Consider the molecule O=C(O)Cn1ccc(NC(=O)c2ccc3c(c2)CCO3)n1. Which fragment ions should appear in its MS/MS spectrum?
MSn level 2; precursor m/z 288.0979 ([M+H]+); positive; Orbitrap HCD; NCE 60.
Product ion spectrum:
(54.034,2), (81.044,2) (C4H5N2+), (91.054,25) (C7H7+), (119.049,2) (C8H7O+), (121.064,4) (C8H9O+), (122.035,10) (C5H4N3O+), (137.059,6), (146.060,2) (C9H8NO+), (147.044,100) (C9H7O2+)
